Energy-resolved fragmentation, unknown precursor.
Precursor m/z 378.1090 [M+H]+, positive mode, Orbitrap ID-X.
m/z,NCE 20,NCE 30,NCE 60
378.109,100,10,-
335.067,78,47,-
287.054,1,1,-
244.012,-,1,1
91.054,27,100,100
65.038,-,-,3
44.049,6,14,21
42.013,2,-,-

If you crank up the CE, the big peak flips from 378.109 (C21H20N3S2+) to 91.054 (C7H7+).
Elemental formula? C21H19N3S2. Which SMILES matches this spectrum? CN1CCc2nc(SCc3ccccc3)c(C#N)c(-c3cccs3)c2C1.
